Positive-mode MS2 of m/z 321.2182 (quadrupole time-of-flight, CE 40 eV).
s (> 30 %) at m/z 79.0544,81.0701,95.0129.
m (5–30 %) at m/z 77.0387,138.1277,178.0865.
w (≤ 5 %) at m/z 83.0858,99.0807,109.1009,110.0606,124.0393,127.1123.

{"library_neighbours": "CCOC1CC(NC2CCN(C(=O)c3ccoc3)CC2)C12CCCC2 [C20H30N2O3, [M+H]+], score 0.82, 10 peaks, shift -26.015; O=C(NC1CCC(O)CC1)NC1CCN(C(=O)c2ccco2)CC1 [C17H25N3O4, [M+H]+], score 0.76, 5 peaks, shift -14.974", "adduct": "[M+H]+", "formula": "C18H28N2O3", "smiles": "C1(OCC)CC(NC2CCN(C(=O)c3ccoc3)CC2)C1(C)C"}
